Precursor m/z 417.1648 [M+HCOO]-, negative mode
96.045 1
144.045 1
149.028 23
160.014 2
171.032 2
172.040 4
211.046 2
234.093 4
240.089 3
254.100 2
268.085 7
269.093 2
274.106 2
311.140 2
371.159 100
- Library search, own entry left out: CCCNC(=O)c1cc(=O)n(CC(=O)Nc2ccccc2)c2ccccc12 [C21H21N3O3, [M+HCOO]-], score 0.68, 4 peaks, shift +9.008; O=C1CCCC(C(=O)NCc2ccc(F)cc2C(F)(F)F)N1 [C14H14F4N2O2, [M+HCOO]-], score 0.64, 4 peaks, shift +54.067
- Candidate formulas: C13H29FN4O3S2 (+0.2 ppm), C10H26Cl2N10O (-0.6 ppm), C18H23F3N2O3 (+1.4 ppm), C15H33ClN2O2S2 (-1.6 ppm), C12H26ClFN6O4 (-5.9 ppm); 80 CHNOPSFCl formulas within 10 ppm
- Which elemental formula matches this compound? C18H23F3N2O3
- For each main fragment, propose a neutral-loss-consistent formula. 371.159 C18H22F3N2O3-
- RDBE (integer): 7
- Candidate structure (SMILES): O=C1CCCC(CC(=O)NCc2ccc(OC(C)C)cc2C(F)(F)F)N1
- Instrument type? Bruker timsTOF Pro 2
- Collision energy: stepped 20/40/60 eV
- CCS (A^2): 198.0
